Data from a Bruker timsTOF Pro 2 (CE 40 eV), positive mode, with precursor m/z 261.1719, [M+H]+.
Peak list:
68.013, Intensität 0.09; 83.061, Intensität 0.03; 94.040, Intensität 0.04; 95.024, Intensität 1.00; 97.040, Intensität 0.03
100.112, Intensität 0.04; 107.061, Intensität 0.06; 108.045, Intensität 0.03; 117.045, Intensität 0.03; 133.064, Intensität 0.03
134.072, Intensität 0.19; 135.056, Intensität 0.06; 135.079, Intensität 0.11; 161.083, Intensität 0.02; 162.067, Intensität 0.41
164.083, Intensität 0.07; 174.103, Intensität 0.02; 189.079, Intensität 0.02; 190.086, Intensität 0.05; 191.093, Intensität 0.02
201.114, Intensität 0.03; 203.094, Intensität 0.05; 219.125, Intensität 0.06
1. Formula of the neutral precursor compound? C14H20N4O
2. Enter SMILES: CC(C)N(C(=O)c1cnc(C2CC2)nc1N)C1CC1
